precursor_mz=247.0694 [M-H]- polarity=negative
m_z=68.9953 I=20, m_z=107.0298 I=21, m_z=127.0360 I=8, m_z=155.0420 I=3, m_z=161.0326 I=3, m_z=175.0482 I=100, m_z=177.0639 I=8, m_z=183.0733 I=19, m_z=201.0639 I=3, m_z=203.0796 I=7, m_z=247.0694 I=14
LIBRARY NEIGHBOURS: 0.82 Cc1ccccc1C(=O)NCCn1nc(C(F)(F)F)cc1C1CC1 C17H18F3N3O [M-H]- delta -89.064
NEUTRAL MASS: 248.0773
CANDIDATE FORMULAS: C15H14ClF (-0.5 ppm), C8H8N8O2 (-1.4 ppm), C13H10F2N2O (+2.2 ppm), C10H11F3N2O2 (-2.4 ppm); 9 CHNOPSFCl formulas within 5 ppm
FORMULA: C10H11F3N2O2
SMILES: C1CC1c1cc(C(F)(F)F)nn1C(C)C(=O)O
INSTRUMENT: Orbitrap ID-X
COLLISION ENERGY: stepped or merged NCE 20/30/60
